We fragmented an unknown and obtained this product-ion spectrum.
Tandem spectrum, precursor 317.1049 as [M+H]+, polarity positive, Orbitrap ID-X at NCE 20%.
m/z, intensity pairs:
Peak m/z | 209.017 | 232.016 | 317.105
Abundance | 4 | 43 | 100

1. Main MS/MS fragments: 232.016 C12H7ClNO2+
2. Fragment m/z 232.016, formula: C12H7ClNO2+
3. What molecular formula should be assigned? C17H17ClN2O2
4. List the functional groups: imide, aniline nitrogen, benzene ring, aryl chloride
5. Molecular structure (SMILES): Cc1ccc(NCN2C(=O)C3C4C=CC(C4)C3C2=O)cc1Cl
